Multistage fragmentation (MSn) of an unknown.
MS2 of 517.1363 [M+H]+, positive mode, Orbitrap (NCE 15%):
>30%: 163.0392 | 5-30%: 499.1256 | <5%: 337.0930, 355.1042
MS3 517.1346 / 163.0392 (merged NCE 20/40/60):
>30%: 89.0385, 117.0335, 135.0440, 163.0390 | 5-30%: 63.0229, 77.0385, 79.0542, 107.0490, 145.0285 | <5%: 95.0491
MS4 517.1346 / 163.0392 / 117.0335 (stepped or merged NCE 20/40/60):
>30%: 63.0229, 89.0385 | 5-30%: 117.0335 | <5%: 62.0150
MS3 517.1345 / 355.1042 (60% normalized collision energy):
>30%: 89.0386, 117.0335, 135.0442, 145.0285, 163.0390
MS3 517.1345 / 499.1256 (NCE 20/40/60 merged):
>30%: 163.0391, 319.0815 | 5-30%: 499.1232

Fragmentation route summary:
C25H25O12+, minus C16H18O9 gives C9H7O3+, minus CH2O2 gives C8H5O+
C25H25O12+, minus C9H6O3 gives C16H19O9+
C25H25O12+, minus H2O gives C25H23O11+
Formula: C25H24O12
Smiles: O=C(C=Cc1ccc(O)c(O)c1)OC1CC(O)(C(=O)O)CC(O)C1OC(=O)C=Cc1ccc(O)c(O)c1
